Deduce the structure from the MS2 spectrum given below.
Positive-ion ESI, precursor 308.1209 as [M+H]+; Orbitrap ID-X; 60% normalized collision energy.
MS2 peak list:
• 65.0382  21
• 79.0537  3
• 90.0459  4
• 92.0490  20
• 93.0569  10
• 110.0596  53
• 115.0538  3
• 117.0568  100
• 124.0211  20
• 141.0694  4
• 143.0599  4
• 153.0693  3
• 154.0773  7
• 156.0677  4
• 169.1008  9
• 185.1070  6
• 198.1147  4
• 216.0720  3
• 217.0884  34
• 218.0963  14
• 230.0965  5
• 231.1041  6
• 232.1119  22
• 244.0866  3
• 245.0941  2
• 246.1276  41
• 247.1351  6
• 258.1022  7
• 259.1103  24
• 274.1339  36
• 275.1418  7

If [M+H]+ is correct, the neutral compound is 308.1209 - 1.0073 = 307.1136 Da.
Got 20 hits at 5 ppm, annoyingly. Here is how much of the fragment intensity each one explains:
C10H21N5O2S2 -0.1 ppm, 77%
C8H15F2N9S -1.0 ppm, 89%
C18H17N3S -2.3 ppm, 89%
C18H14FN3O +5.0 ppm, 77%
Rather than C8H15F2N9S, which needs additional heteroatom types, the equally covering C18H17N3S is selected (-2.3 ppm, RDBE 12).
With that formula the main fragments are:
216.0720 C12H12N2S+, loss of C6H6N
185.1070 C12H13N2+, loss of C6H5NS
156.0677 C10H8N2+, loss of C8H10NS
124.0211 C6H6NS+, loss of C12H12N2
93.0569 C6H7N+, loss of C12H11N2S
92.0490 C6H6N+, loss of C12H12N2S
90.0459 C7H6+, loss of C11H12N3S
Assigned: 3-(4-ethylphenyl)-6-(pyridin-2-ylmethylsulfanyl)pyridazine / C18H17N3S / CCc1ccc(-c2ccc(SCc3ccccn3)nn2)cc1
